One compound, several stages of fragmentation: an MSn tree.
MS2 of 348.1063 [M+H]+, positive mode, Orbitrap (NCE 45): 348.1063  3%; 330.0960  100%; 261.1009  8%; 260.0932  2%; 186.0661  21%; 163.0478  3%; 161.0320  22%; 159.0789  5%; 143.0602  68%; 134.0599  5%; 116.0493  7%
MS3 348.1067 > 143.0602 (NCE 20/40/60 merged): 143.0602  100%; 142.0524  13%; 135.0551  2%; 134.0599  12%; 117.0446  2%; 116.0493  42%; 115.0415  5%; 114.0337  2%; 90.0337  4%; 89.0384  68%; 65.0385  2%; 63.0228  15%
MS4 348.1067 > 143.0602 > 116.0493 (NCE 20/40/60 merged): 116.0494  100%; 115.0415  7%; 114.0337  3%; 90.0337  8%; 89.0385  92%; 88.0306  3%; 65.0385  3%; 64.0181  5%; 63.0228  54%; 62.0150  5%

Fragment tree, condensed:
C16H13F3N5O+ -(C7H6F3N3O)-> C9H7N2+ -(CHN)-> C8H6N+
From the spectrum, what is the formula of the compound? C16H12F3N5O
Structure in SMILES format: N(C(=O)c1cc(C(F)(F)F)nc(C)n1)c1cccc(-c2ccn[nH]2)c1
